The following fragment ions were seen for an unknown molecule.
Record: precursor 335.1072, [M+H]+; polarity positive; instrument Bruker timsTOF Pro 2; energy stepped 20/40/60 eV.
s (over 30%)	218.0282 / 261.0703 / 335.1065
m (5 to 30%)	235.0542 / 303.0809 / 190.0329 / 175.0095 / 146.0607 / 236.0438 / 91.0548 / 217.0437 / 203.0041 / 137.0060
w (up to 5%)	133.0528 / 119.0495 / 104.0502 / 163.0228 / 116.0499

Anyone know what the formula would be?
C16H18N2O4S
Structure, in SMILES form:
COC(=O)CC(C)NC(=O)c1csc(-c2ccccc2OC)n1
